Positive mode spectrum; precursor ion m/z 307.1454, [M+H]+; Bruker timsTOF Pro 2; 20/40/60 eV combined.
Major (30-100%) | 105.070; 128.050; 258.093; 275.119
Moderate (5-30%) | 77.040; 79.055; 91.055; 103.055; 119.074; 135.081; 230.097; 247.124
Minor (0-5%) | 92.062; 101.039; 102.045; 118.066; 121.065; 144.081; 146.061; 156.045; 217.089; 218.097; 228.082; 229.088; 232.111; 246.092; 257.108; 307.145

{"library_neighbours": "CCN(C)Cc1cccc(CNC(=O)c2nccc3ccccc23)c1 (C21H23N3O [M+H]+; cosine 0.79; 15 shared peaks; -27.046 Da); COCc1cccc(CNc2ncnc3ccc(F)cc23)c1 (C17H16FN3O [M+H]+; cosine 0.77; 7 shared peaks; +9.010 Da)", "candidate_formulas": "C7H21F2N6O3P (+0.1 ppm), C8H21ClF2N6O2 (-0.4 ppm), C19H18N2O2 (+4.2 ppm), C16H19F5 (-8.4 ppm), C8H20F2N4O6 (+9.9 ppm); 33 CHNOPSFCl formulas within 10 ppm", "formula": "C19H18N2O2", "smiles": "COCc1cccc(CNC(=O)c2nccc3ccccc23)c1", "name": "N-{[3-(methoxymethyl)phenyl]methyl}isoquinoline-1-carboxamide"}
